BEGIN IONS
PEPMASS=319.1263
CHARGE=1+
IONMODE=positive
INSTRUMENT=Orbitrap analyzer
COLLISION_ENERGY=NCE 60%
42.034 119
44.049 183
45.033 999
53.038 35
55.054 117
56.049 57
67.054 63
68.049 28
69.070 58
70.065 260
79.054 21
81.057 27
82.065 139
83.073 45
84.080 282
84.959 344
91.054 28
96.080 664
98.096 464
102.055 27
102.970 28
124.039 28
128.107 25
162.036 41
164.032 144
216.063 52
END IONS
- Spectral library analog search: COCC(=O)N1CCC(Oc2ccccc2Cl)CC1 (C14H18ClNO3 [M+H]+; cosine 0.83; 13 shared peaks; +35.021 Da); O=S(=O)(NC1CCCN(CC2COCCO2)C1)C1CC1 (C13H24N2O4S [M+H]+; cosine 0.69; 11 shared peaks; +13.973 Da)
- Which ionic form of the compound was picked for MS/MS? [M+H]+
- So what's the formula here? C14H17F3N2O3
- Main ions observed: 98.096 C6H12N+; 96.080 C6H10N+; 84.080 C5H10N+; 70.065 C4H8N+; 45.033 C2H5O+
- Any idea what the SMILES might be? C(Oc1cccc(C(F)(F)F)n1)C1CCN(C(=O)COC)C1
